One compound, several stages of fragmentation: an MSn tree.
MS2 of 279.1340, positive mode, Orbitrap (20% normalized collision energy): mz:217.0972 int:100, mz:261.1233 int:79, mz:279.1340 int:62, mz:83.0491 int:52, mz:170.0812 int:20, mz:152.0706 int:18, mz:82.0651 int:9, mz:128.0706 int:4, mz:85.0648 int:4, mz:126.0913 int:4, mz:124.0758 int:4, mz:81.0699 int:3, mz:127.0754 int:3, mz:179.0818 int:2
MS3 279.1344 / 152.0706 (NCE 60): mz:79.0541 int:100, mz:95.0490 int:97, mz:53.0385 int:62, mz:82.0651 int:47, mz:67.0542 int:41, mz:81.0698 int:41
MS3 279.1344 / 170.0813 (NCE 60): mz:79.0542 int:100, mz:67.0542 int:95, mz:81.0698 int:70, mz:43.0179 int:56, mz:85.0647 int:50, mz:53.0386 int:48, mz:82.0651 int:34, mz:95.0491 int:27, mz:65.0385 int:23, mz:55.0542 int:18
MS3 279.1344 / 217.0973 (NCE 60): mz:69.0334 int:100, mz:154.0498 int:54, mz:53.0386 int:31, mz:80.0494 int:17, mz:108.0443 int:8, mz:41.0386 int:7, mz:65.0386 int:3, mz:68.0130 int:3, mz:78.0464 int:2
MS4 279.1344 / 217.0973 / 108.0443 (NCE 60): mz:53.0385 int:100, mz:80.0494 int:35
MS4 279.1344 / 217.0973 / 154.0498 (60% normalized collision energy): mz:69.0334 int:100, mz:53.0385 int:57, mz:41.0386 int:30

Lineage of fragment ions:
C14H19N2O4+, minus C6H9NO2 gives C8H10NO2+
C14H19N2O4+, minus C6H7NO gives C8H12NO3+
C14H19N2O4+, minus C2H6O2 gives C12H13N2O2+, minus C6H7NO gives C6H6NO+
1. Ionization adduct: [M+H]+
2. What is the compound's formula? C14H18N2O4
3. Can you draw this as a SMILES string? O=C(O)CC1CCN(C(=O)c2cc(C3CC3)on2)CC1
